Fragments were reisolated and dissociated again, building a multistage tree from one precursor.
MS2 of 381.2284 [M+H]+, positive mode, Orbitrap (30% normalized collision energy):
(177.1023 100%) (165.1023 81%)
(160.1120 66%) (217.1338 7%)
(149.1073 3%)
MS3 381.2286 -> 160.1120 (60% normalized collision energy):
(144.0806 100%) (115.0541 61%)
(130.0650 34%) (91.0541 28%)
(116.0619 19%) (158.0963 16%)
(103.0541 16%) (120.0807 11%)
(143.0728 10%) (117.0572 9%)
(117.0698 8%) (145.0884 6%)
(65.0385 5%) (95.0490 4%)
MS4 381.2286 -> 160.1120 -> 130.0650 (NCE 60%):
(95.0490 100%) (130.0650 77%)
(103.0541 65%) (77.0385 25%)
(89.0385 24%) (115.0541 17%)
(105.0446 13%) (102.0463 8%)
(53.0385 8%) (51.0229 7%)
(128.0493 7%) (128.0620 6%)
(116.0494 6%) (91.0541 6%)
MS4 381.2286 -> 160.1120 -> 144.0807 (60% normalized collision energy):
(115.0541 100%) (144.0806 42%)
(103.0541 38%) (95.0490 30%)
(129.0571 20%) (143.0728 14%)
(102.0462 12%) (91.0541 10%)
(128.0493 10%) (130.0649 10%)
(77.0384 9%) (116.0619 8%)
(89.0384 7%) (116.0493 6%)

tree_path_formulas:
C22H29N4O2+ -(C11H15N3O2)-> C11H14N+ -(C2H6)-> C9H8N+
C22H29N4O2+ -(C11H15N3O2)-> C11H14N+ -(CH4)-> C10H10N+
formula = C22H28N4O2
smiles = CN(C)c1ccc(C2(C(=O)NCc3cccnc3N3CCOCC3)CC2)cc1
